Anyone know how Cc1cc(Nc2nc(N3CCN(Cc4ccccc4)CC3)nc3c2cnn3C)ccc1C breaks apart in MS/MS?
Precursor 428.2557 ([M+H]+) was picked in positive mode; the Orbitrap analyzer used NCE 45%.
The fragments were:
91.054:0.13
252.124:0.03
267.134:0.03
268.143:0.07
269.151:0.07
281.151:0.07
293.151:0.03
295.167:1.00
321.182:0.06
323.198:0.06
